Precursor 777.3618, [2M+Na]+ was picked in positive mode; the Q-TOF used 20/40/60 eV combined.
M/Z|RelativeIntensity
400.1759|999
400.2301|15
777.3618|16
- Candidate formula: C21H23N5O2
